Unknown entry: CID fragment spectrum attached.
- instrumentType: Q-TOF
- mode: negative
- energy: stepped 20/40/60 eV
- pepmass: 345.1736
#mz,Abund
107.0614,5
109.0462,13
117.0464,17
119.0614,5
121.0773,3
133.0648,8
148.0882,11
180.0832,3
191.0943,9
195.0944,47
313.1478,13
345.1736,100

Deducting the [M-H]- adduct from the precursor gives 345.1736 + 1.0073 = 346.1809 Da.
formula_candidates=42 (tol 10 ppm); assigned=C18H23FN4O2; error=+1.1 ppm; rdbe=9
How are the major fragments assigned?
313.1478 C17H18FN4O-, loss of methanol (CH4O)
195.0944 C10H12FN2O-, loss of C8H10N2O
148.0882 C8H10N3-, loss of C10H12FNO2
117.0464 C7H5N2-, loss of C11H17FN2O2
109.0462 C7H6F-, loss of C11H16N4O2
Assign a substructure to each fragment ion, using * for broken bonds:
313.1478 *C1CC(c2ncc[nH]2)N(CC(=O)NCc2ccc(C)c(F)c2)C1
195.0944 *N(*)CC(=O)NCc1ccc(C)c(F)c1
148.0882 *CN1CC(*)CC1c1ncc[nH]1
109.0462 *c1ccc(C)c(F)c1
Taken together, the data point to COC1CC(c2ncc[nH]2)N(CC(=O)NCc2ccc(C)c(F)c2)C1 (C18H23FN4O2).
